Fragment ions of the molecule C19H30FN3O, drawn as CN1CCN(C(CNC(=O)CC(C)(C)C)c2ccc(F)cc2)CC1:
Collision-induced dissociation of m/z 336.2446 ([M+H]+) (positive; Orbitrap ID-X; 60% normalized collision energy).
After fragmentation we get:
138.0716 (100, C8H9FN+), 57.0698 (73, C4H9+), 101.1074 (29, C5H13N2+), 202.1339 (21, C12H16N3+), 118.0652 (19, C8H8N+), 71.0855 (18, C5H11+), 99.0805 (9, C6H11O+), 188.1182 (6, C11H14N3+), 43.0543 (5, C3H7+), 58.0652 (5, C3H8N+), 189.1259 (3, C11H15N3+)
